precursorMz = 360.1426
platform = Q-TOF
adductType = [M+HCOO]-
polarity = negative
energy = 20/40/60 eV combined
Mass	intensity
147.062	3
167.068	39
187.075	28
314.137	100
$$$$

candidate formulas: C14H17N7O2 (+0.1 ppm), C16H20F3NO2 (-0.7 ppm), C11H26FN3O2S2 (-2.1 ppm), C9H20F3N7S (-2.9 ppm), C13H21F4NO3 (-4.3 ppm); 35 CHNOPSFCl formulas within 10 ppm
formula: C16H20F3NO2
fragments: 314.137 C16H19F3NO2-, 187.075 C10H10F3-, 167.068 C10H9F2-
groups: amide, benzene ring, trifluoromethyl
smiles: CC(C)(CNC(=O)C1CCOC1)c1ccc(C(F)(F)F)cc1
name: N-{2-methyl-2-[4-(trifluoromethyl)phenyl]propyl}oxolane-3-carboxamide
